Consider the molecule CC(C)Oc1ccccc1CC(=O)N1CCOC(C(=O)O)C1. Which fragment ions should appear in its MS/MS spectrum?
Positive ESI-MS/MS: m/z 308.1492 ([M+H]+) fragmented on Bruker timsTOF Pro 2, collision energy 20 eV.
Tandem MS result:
**big peaks (30-100%)** 132.066 [C5H10NO3+] 266.103 [C13H16NO5+]
**mid-size peaks (5-30%)** 86.061 [C4H8NO+] 107.050 [C7H7O+] 135.045 [C8H7O2+] 220.098 [C12H14NO3+] 308.150 [C16H22NO5+]
